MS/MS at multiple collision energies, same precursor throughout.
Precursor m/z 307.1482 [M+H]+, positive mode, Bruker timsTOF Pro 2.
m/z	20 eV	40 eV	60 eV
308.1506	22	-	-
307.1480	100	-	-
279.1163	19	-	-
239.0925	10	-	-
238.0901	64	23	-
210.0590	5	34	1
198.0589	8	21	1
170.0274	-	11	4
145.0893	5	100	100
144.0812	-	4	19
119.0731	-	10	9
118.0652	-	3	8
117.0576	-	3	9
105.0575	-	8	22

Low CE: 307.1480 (C16H23N2O2S+) most intense. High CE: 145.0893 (C10H11N+) most intense.
Dominant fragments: 279.1163 C14H19N2O2S+; 238.0901 C12H16NO2S+; 210.0590 C10H12NO2S+; 198.0589 C9H12NO2S+; 170.0274 C7H8NO2S+; 145.0893 C10H11N+; 144.0812 C10H10N+; 119.0731 C8H9N+
Formula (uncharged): C16H22N2O2S
Structure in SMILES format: CCS(=O)(=O)c1ccc(N2CCC(N3CC=CC3)C2)cc1
